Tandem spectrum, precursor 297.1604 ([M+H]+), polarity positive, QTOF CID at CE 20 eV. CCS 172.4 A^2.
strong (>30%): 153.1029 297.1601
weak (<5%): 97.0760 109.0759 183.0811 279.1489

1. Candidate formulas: C18H20N2O2 (+2.2 ppm), C10H25ClN6S (-6.3 ppm), C14H26ClFO3 (-7.9 ppm); 23 CHNOPSFCl formulas within 10 ppm
2. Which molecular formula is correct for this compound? C18H20N2O2
3. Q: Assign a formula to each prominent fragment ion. 183.0811 C13H11O+; 153.1029 C8H13N2O+
4. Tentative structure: c1cccc2cc(OCC(O)Cn3nc(C)cc3C)ccc12
